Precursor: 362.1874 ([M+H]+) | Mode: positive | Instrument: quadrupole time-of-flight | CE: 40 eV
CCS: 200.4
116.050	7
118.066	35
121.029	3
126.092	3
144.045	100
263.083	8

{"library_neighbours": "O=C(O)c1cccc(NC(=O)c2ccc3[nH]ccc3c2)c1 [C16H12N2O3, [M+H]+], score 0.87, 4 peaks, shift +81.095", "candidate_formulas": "C11H26ClF2N7O2 (-0.9 ppm), C14H25ClFN7O (+2.2 ppm), C22H23N3O2 (+3.0 ppm), C13H29ClFN3O5 (+5.9 ppm), C15H28N3O5P (+9.6 ppm); 56 CHNOPSFCl formulas within 10 ppm", "formula": "C22H23N3O2", "fragments": "263.083 C16H11N2O2+, 144.045 C9H6NO+, 118.066 C8H8N+", "smiles": "CC1CCN(C(=O)c2ccc(NC(=O)c3cc4ccccn4c3)cc2)CC1"}
